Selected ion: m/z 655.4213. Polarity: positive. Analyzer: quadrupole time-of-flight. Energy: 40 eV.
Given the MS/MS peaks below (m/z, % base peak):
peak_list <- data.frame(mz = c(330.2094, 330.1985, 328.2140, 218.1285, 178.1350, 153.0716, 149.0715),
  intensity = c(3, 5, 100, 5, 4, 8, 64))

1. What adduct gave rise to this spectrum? [2M+H]+
2. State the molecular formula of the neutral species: C18H25N5O
3. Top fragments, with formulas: 328.2140 C18H26N5O+, 218.1285 C12H16N3O+, 178.1350 C10H16N3+, 149.0715 C8H9N2O+
4. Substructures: amide; pyridine; pyrrolidine; pyrazole
5. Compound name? N,N-dimethyl-5-[2-(1,3,5-trimethyl-1H-pyrazol-4-yl)pyrrolidine-1-carbonyl]pyridin-2-amine
6. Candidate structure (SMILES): c1(C)c(C2CCCN2C(=O)c2ccc(N(C)C)nc2)c(C)nn1C
